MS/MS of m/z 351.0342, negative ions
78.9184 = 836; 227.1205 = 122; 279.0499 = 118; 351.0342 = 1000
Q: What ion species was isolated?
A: [M-H]-
Q: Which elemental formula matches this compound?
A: C15H17BrN2O3
Q: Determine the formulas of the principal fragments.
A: 279.0499 C13H16BrN2-; 227.1205 C14H15N2O-; 78.9184 Br-
Q: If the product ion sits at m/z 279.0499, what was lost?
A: C2O3
Q: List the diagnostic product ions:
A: 78.9184 = bromide
Q: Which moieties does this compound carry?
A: carboxylic acid; amide; pyridine; pyrrolidine; aryl bromide
Q: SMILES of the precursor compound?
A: O=C(O)C1CC2CCCCC2N1C(=O)c1ccc(Br)cn1
Q: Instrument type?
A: Bruker timsTOF Pro 2
Q: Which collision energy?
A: stepped 20/40/60 eV
Q: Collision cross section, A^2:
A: 246.1
